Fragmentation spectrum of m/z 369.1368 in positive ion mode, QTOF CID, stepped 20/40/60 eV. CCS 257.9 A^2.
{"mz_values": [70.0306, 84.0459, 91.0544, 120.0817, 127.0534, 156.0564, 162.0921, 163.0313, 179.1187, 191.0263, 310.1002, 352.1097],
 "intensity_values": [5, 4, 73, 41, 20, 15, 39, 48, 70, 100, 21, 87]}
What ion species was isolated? [M+H]+. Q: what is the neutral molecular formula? C21H21ClN2O2. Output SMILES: NC(=O)CCN(Cc1ccccc1)C(=O)C1C2Cc3cc(Cl)ccc3C21. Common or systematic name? 3-(N-benzyl-1-{4-chloro-1H,1aH,6H,6aH-cyclopropa[a]inden-1-yl}formamido)propanamide.
